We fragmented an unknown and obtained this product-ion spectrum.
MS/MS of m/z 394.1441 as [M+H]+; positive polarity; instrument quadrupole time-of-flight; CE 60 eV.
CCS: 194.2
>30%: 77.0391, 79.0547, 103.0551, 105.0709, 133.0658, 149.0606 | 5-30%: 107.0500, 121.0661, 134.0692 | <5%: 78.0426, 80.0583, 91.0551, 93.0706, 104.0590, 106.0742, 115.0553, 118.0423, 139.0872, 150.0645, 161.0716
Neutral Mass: 393.1358
Precursor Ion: C18H24N3O5S+
Fragments: 133.0658 C9H9O+; 105.0709 C8H9+; 79.0547 C6H7+
Diagnostic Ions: 91.0551 = benzyl/tropylium; 77.0391 = phenyl
Formula: C18H23N3O5S
Rdbe: 9
Groups: sulfonamide; benzene ring; morpholine
Smiles: CC1Cc2cc(S(=O)(=O)N3CCOC(c4nnc(C(C)C)o4)C3)ccc2O1
